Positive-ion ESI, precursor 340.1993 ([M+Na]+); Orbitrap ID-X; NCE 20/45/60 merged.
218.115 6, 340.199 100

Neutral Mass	317.2103
Formula	C18H27N3O2
Groups	amide; pyridine; pyrrolidine
Smiles	CCc1cccnc1NC(=O)C1CCCN1C(=O)CC(C)(C)C
Name	1-(3,3-dimethylbutanoyl)-N-(3-ethylpyridin-2-yl)pyrrolidine-2-carboxamide
